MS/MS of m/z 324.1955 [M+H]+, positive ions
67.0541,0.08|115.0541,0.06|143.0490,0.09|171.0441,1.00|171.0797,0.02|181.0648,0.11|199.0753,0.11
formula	C21H25NO2
fragments	199.0753 C13H11O2+; 181.0648 C13H9O+; 171.0441 C11H7O2+; 143.0490 C10H7O+; 67.0541 C5H7+
rdbe	10
smiles	CCOc1ccc2ccccc2c1C(=O)NCCC1=CCCCC1
instrument	Orbitrap ID-X
collision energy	NCE 60
